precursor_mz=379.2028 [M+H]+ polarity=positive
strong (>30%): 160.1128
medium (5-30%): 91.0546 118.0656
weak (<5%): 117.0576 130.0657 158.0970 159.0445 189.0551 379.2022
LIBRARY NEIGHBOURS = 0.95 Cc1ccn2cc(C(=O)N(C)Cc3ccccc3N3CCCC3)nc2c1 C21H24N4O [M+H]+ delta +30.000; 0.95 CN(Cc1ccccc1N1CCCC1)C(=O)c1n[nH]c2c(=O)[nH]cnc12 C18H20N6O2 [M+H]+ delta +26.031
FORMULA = C23H26N2O3
FRAGMENTS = 160.1128 C11H14N+; 118.0656 C8H8N+; 91.0546 C7H7+
GROUPS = amide; methoxy; aniline nitrogen; benzene ring; pyrrolidine; furan
SMILES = COCc1c(C(=O)N(C)Cc2ccccc2N2CCCC2)oc2ccccc12
INSTRUMENT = Bruker timsTOF Pro 2
COLLISION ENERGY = 20/40/60 eV combined
CCS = 188.0
